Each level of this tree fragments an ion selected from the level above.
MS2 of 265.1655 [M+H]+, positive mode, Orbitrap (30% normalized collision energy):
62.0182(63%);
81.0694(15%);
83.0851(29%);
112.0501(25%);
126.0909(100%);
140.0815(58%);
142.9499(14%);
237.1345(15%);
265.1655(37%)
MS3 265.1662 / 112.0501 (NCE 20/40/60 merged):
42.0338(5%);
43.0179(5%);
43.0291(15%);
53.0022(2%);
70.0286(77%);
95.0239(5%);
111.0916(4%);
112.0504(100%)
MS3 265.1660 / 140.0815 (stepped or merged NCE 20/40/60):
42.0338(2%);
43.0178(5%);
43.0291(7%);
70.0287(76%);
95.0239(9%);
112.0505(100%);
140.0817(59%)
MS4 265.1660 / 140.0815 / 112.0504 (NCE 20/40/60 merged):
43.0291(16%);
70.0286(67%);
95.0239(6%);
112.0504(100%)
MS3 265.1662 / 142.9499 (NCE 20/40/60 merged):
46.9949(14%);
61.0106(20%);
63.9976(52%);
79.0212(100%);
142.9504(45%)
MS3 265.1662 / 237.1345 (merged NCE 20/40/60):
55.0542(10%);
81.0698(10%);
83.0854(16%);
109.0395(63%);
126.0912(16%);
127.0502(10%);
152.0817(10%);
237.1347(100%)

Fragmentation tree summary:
C13H21N4O2+, minus C9H15NO gives C4H6N3O+
C13H21N4O2+, minus C7H11NO gives C6H10N3O+, minus C2H4 gives C4H6N3O+
C13H21N4O2+, minus C2H4 gives C11H17N4O2+
What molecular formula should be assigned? C13H20N4O2. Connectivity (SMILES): CCOc1ccnc(NC2CCC(C(N)=O)CC2)n1. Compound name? 4-[(4-ethoxypyrimidin-2-yl)amino]cyclohexane-1-carboxamide.
